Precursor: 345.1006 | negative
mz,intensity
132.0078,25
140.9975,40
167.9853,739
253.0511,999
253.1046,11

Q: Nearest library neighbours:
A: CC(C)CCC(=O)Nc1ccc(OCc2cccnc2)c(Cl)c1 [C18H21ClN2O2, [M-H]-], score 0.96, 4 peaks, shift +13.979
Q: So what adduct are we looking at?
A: [M-H]-
Q: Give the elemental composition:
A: C18H19ClN2O3
Q: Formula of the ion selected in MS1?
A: C18H18ClN2O3-
Q: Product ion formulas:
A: 167.9853 C7H3ClNO2-
Q: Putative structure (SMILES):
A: c1(COc2ccc(NC(=O)C3CCCOC3)cc2Cl)cccnc1
Q: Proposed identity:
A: N-{3-chloro-4-[(pyridin-3-yl)methoxy]phenyl}oxane-3-carboxamide
Q: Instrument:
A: Bruker timsTOF Pro 2
Q: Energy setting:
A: stepped 20/40/60 eV
Q: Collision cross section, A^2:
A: 202.0
